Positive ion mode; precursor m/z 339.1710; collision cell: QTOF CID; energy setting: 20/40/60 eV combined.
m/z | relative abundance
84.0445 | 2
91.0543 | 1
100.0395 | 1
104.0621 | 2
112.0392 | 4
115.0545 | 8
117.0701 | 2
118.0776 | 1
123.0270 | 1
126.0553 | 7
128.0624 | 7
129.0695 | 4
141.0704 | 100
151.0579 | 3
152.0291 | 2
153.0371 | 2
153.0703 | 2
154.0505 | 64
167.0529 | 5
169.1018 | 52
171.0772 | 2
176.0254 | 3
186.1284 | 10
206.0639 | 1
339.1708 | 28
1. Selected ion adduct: [M+H]+
2. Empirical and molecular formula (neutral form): C20H22N2O3
3. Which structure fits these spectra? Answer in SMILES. CC(Cc1ccc2ccccc2c1)NC(=O)CCN1C(=O)CCC1=O
